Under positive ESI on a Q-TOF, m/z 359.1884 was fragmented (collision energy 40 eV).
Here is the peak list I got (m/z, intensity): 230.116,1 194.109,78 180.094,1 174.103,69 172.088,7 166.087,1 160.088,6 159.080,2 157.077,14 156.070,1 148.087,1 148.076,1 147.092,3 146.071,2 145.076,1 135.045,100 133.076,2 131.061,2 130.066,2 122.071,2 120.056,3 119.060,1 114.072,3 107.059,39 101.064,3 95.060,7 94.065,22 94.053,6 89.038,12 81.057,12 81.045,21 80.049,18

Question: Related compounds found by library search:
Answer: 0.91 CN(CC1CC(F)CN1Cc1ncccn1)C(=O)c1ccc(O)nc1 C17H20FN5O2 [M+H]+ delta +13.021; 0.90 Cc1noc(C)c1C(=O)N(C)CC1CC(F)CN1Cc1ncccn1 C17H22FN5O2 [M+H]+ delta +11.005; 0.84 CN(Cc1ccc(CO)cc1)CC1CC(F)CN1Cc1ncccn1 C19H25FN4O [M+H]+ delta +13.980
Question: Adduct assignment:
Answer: [M+H]+
Question: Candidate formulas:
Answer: C14H26F4N4S (-0.9 ppm), C19H23FN4O2 (+1.7 ppm), C12H31N4O4PS (+2.1 ppm), C18H28ClFN2O2 (-3.4 ppm); 62 CHNOPSFCl formulas within 10 ppm
Question: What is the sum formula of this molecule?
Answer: C19H23FN4O2
Question: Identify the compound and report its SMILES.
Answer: OCc1cccc(C(=O)N(C)CC2CC(F)CN2Cc2ncccn2)c1
